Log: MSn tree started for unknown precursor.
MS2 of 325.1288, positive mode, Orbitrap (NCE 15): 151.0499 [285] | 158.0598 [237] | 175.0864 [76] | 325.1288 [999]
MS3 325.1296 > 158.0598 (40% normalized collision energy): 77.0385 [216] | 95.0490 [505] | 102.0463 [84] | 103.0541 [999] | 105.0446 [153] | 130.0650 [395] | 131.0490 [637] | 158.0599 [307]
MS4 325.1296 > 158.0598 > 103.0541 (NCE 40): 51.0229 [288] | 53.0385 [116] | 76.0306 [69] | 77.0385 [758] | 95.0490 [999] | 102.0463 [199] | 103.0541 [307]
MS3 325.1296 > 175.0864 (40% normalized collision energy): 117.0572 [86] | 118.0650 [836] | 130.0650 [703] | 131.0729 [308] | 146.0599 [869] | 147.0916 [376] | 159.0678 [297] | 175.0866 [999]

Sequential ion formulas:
C17H17N4O3+ -(C7H9N3O2)-> C10H8NO+ -(C2HNO)-> C8H7+
C17H17N4O3+ -(C7H6N2O2)-> C10H11N2O+
Ion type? [M+H]+. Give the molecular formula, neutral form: C17H16N4O3. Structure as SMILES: Cc1cc(=O)n(CC(=O)NCc2ccc(-c3ccoc3)nc2)cn1.
